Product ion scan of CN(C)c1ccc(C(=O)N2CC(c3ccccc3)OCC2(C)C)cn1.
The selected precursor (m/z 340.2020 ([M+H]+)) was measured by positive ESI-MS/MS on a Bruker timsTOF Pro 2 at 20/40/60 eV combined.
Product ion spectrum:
          m/z    Intensität
---------------------------
       80.049             3
       94.065             3
      107.060             3
      120.069             4
      121.076            11
      122.084            20
      135.056            11
      148.087             3
      149.071            24
      151.087            14
      177.090             4
      223.087             2
      268.145            13
      284.140             4
      340.203           100
